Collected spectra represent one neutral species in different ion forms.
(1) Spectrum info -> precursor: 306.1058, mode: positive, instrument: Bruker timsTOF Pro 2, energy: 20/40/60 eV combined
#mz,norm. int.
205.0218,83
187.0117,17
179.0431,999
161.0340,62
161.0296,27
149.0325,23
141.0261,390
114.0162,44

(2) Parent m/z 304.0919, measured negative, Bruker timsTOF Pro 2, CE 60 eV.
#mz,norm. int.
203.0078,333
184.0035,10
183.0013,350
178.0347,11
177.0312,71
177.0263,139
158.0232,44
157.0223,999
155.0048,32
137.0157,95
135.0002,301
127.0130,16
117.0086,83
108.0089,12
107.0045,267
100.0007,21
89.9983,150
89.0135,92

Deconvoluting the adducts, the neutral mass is 305.0985 from 306.1058 as [M+H]+, 305.0992 from 304.0919 as [M-H]-.
1. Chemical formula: C12H14F3N3O3
2. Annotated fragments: from the [M+H]+ precursor, 205.0218 C7H4F3N2O2+; 179.0431 C6H6F3N2O+; 161.0340 C8H5N2O2+; 141.0261 C6H3F2N2+
3. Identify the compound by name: 1-(oxan-4-yl)-3-[2-oxo-5-(trifluoromethyl)-1,2-dihydropyridin-3-yl]urea
4. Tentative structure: N(C(=O)Nc1cc(C(F)(F)F)c[nH]c1=O)C1CCOCC1
